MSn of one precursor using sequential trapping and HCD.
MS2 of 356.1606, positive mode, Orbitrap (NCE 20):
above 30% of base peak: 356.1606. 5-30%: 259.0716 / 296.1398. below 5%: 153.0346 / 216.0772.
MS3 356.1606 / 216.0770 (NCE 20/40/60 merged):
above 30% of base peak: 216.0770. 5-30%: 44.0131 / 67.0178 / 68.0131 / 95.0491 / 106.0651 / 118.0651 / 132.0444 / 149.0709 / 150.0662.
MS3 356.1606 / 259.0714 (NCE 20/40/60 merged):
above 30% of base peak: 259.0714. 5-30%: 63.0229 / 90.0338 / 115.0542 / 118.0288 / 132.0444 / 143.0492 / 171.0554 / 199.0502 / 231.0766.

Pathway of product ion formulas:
C19H22N3O4+, minus C8H12O2 gives C11H10N3O2+
C19H22N3O4+, minus C6H11N gives C13H11N2O4+
What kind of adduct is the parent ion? [M+H]+. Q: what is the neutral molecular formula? C19H21N3O4. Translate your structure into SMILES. COC(=O)Cc1cc(=O)n(-c2ccc(C(=O)N3C4CCC3CC4)cc2)[nH]1.
